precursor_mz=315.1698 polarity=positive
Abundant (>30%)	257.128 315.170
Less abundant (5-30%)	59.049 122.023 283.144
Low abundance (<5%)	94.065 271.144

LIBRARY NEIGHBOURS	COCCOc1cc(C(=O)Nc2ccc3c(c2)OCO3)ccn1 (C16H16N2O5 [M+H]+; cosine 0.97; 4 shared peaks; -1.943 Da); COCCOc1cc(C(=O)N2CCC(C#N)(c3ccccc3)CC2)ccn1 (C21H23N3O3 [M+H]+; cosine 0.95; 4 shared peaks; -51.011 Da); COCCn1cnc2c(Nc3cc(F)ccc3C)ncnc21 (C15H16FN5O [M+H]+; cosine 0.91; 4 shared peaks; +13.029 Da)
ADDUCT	[M+H]+
NEUTRAL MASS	314.1630
CANDIDATE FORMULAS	C12H23N6O2P (+1.6 ppm), C18H22N2O3 (-1.7 ppm), C9H24FN6O3P (-2.0 ppm), C10H24ClFN6O2 (-2.6 ppm); 18 CHNOPSFCl formulas within 5 ppm
FORMULA	C18H22N2O3
PRECURSOR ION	C18H23N2O3+
FRAGMENTS	283.144 C17H19N2O2+; 257.128 C15H17N2O2+; 59.049 C3H7O+
SMILES	COCCOc1cc(C(=O)NCCCc2ccccc2)ccn1
NAME	2-(2-methoxyethoxy)-N-(3-phenylpropyl)isonicotinamide
INSTRUMENT	Orbitrap ID-X
COLLISION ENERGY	NCE 20%
